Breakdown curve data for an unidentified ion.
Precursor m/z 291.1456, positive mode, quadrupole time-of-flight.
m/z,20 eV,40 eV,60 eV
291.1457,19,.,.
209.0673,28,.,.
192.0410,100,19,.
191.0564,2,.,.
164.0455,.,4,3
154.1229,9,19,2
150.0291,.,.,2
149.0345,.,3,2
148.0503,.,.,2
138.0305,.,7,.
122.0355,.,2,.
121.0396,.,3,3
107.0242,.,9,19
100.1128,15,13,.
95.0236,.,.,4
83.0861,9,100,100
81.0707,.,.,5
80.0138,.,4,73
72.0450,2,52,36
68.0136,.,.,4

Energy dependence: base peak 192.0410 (C8H6N3O3+) at low CE -> 83.0861 (C6H11+) at high CE.
Question: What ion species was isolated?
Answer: [M+H]+
Question: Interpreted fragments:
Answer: 209.0673 C8H9N4O3+; 192.0410 C8H6N3O3+; 154.1229 C9H16NO+; 107.0242 C5H3N2O+; 100.1128 C6H14N+; 83.0861 C6H11+; 72.0450 C3H6NO+
Question: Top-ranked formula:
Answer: C14H18N4O3
Question: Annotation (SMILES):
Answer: N#Cc1cn(CCC(=O)NC2CCCCC2)c(=O)[nH]c1=O
Question: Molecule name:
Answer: 3-(5-cyano-2,4-dioxo-1,2,3,4-tetrahydropyrimidin-1-yl)-N-cyclohexylpropanamide
